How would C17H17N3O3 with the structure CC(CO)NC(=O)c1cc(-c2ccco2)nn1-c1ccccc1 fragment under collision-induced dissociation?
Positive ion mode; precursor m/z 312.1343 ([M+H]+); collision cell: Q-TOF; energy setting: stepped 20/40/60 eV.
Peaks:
intermediate: 127.0545, 154.0659, 155.0631, 179.0609, 255.0768, 294.1243, 312.1346 | dominant: 237.0665
CCS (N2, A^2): 177.1
